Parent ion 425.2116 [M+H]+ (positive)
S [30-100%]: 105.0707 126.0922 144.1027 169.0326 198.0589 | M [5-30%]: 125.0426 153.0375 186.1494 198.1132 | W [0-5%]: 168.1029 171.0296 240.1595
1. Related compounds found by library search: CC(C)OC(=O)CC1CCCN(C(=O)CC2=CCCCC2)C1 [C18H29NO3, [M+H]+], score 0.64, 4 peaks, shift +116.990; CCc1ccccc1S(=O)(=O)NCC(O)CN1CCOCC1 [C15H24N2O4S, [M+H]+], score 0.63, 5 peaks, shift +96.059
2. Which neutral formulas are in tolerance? C21H32N2O5S (+2.7 ppm), C16H30ClF5N4O (+3.5 ppm), C15H30F5N4O2P (+3.9 ppm), C14H32F4N6S2 (-5.4 ppm); 125 CHNOPSFCl formulas within 10 ppm
3. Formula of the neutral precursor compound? C21H32N2O5S
4. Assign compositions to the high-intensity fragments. 198.1132 C10H16NO3+, 198.0589 C9H12NO2S+, 186.1494 C10H20NO2+, 169.0326 C8H9O2S+, 153.0375 C8H9OS+, 144.1027 C7H14NO2+, 126.0922 C7H12NO+, 105.0707 C8H9+
5. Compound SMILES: Cc1ccc(C)c(S(=O)(=O)NCCC(=O)N2CCCC(CC(=O)OC(C)C)C2)c1
6. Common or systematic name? propan-2-yl 2-{1-[3-(2,5-dimethylbenzenesulfonamido)propanoyl]piperidin-3-yl}acetate
7. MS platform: Bruker timsTOF Pro 2
8. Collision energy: 40 eV
9. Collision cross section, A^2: 201.2
